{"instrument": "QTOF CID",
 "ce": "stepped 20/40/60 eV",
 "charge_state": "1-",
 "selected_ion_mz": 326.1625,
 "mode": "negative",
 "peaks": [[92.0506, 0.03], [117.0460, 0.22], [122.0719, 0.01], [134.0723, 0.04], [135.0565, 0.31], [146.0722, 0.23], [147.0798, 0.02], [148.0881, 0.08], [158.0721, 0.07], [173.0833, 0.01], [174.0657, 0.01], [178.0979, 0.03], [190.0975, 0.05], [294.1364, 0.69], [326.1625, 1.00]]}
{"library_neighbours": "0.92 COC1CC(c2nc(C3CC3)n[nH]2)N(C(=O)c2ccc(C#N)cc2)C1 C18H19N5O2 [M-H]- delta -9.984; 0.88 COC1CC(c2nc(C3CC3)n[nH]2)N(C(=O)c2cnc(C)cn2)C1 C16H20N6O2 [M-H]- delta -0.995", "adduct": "[M-H]-", "candidate_formulas": "C17H21N5O2 (+0.8 ppm), C12H24F3N5S (-2.1 ppm), C16H26ClN3O2 (-4.8 ppm), C11H23F2N5O4 (-6.2 ppm), C13H27ClFN3O3 (-8.3 ppm); 29 CHNOPSFCl formulas within 10 ppm", "formula": "C17H21N5O2", "fragments": "294.1364 C16H16N5O-, 190.0975 C10H12N3O-, 158.0721 C9H8N3-, 148.0881 C8H10N3-, 146.0722 C8H8N3-, 135.0565 C7H7N2O-, 134.0723 C7H8N3-, 117.0460 C7H5N2-", "neutral_losses": "CH4O (methanol) to 294.1364", "smiles": "COC1CC(c2nc(C3CC3)n[nH]2)N(C(=O)c2ccc(C)nc2)C1"}
